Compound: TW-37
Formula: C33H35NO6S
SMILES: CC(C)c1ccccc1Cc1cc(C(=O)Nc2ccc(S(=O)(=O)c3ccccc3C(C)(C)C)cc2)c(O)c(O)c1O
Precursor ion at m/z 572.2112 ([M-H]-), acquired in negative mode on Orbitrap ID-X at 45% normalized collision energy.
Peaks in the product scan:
183.1176 2
227.1071 4 C15H15O2-
239.1070 13 C16H15O2-
240.0423 2 C14H8O4-
255.1017 19 C16H15O3-
257.1174 3 C16H17O3-
283.0965 100 C17H15O4-
288.1052 2 C16H18NO2S-
301.1068 45
